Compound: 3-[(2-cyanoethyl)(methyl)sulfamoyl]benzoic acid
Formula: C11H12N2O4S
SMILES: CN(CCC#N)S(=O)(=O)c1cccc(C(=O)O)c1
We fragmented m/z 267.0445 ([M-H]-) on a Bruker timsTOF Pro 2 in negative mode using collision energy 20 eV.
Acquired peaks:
93.9960: 11 "CH4NO2S-", 147.0236: 100 "C4H7N2O2S-", 170.0286: 45 "C7H8NO2S-", 214.0179: 44 "C8H8NO4S-", 223.0544: 4 "C10H11N2O2S-"
